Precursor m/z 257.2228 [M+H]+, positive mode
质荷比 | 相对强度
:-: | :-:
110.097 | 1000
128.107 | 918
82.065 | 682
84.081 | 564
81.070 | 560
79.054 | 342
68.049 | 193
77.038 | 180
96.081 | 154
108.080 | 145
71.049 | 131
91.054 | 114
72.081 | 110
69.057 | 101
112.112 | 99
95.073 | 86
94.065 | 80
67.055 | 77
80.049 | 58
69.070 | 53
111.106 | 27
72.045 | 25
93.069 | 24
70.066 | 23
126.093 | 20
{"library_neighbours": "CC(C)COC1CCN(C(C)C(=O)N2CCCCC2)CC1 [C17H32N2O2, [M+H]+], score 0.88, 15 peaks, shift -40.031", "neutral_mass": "256.2151", "formula": "C14H28N2O2", "fragments": "128.107 C7H14NO+; 110.097 C7H12N+; 82.065 C5H8N+", "smiles": "CC(C)COC1CCN(C(C)C(=O)N(C)C)CC1", "instrument": "Bruker timsTOF Pro 2", "collision_energy": "60 eV", "ccs": "165.3"}
